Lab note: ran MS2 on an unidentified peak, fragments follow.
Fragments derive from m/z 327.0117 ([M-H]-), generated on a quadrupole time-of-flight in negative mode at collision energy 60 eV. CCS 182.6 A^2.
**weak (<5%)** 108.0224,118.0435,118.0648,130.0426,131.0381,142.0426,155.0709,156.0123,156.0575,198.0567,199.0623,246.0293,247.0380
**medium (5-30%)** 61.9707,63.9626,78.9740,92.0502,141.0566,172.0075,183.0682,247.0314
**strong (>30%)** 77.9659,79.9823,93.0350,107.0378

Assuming [M-H]-, what neutral mass results? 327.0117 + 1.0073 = 328.0190 Da.
Filtering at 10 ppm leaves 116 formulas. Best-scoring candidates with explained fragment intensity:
C12H12N2O5S2 +0.6 ppm, 100%
C11H10FN4O3PS -1.7 ppm, 100%
C14H9N4O2PS +1.8 ppm, 100%
C12H10ClFN4O2S -2.2 ppm, 100%
C9H13FN2O6S2 -2.8 ppm, 100%
Rather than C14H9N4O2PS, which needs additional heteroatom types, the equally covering C12H12N2O5S2 is selected (+0.6 ppm, RDBE 8).
The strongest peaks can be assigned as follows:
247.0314 C12H9NO3S-, loss of H2NO2S
172.0075 C6H6NO3S-, loss of C6H5NO2S
156.0123 C6H6NO2S-, loss of C6H5NO3S
93.0350 C6H5O-, loss of C6H6N2O4S2
79.9823 H2NO2S-, loss of C12H9NO3S
78.9740 HNO2S-, loss of C12H10NO3S
77.9659 NO2S-, loss of C12H11NO3S
63.9626 O2S-, loss of C12H11N2O3S
61.9707 NOS-, loss of C12H11NO4S
Annotation: NS(=O)(=O)c1ccc(Oc2ccc(S(N)(=O)=O)cc2)cc1, C12H12N2O5S2
